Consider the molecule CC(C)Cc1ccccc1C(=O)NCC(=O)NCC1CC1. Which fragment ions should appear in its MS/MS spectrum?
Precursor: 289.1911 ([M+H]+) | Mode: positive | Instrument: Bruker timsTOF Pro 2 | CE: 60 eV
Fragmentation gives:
143.086	95
141.071	40
128.063	999
127.055	189
115.054	66
91.055	110
Collision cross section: 174.9
